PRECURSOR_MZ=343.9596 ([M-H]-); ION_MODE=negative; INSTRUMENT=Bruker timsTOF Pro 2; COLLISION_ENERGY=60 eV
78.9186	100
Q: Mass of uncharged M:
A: 344.9670
Q: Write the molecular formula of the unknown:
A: C12H12BrNO4S
Q: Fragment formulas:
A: 78.9186 Br-
Q: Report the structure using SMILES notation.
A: O=C(O)c1cc(Br)cc(S(=O)(=O)NC2C=CCC2)c1
